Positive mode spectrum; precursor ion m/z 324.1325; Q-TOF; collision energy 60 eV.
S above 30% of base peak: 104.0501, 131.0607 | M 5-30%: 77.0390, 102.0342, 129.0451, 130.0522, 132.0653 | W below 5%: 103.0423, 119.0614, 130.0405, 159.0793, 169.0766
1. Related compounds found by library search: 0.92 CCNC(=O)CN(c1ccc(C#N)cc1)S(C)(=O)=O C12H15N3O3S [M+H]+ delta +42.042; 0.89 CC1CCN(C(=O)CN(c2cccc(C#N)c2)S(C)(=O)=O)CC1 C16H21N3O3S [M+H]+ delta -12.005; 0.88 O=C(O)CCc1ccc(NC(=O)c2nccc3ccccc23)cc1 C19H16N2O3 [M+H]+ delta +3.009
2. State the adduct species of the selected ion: [M+H]+
3. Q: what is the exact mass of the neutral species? 323.1245
4. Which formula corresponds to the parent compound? C16H16F3N3O
5. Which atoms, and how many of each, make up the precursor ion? C16H17F3N3O+
6. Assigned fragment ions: 131.0607 C8H7N2+, 130.0522 C8H6N2+, 129.0451 C8H5N2+, 77.0390 C6H5+
7. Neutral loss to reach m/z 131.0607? C8H10F3NO
8. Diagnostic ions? 77.0390 = phenyl
9. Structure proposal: CC(C1CC1)N(CC(F)(F)F)C(=O)c1cnc2ccccc2n1
